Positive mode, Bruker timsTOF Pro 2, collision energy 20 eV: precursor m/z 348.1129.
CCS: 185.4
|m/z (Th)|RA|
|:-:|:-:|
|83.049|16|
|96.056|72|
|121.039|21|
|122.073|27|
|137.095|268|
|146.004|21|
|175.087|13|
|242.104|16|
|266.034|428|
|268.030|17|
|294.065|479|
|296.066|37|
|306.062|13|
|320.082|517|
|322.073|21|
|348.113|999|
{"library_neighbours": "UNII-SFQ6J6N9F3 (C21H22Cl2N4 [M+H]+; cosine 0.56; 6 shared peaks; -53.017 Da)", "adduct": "[M+H]+", "formula": "C15H17N5O3S", "fragments": "320.082 C13H14N5O3S+, 294.065 C11H12N5O3S+, 266.034 C9H8N5O3S+", "smiles": "CCc1noc2ncc(S(=O)(=O)Nc3ccnn3CC3CC3)cc12"}
